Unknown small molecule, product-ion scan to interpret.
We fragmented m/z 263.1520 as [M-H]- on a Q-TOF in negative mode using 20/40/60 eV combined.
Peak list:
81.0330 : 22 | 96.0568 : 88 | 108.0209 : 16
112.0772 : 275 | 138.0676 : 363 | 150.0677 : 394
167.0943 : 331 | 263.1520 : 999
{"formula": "C13H20N4O2", "smiles": "Cn1cc(NC(=O)CCNC(=O)C2CCCC2)cn1"}
